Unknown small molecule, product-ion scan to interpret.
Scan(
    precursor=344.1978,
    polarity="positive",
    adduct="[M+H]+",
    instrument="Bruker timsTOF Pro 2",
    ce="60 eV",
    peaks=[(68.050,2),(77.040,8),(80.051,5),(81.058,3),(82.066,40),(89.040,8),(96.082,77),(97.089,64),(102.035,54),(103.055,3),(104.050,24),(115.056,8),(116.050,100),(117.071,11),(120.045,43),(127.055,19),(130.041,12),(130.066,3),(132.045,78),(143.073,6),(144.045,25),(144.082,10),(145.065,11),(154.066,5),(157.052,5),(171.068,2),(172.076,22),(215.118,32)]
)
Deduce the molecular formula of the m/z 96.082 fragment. C6H10N+. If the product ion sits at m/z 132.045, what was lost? C11H20N2O2. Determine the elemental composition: C19H25N3O3. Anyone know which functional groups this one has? amide, tertiary amine, nitrile, benzene ring, piperidine. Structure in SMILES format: C1(CNC(=O)CN2CCC(Oc3ccc(C#N)cc3)CC2)CCCO1.
